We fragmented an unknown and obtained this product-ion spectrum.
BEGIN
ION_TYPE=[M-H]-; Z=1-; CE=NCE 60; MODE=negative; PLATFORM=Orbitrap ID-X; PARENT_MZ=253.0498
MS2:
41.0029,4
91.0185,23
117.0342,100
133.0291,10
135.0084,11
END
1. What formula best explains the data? C15H10O4
2. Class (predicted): Flavones
3. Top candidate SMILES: c1(=O)cc(-c2ccc(O)cc2)oc2cccc(O)c12
4. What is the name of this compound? 4',5-Dihydroxyflavone
